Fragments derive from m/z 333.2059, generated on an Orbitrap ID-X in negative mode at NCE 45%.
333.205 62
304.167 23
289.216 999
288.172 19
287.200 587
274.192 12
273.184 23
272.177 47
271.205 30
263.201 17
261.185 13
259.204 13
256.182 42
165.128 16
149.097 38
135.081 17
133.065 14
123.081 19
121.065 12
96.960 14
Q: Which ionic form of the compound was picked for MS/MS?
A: [M-H]-
Q: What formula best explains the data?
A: C20H30O4
Q: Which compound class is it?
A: Organoheterocyclic compounds / Naphthofurans
Q: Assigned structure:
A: C1=C2C(C)C3CCC4C(C)(C)CCC(O)C4(C)C3CC2(O)OC1=O
